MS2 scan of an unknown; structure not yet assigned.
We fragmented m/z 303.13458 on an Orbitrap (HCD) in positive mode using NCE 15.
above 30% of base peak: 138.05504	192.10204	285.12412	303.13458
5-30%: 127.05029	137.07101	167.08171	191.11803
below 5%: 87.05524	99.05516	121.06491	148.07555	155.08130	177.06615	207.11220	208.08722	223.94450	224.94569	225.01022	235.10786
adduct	[M+H]+
formula	C16H18N2O4
smiles	Cc1ccc(OCC(=O)NCCNC(=O)c2ccco2)cc1
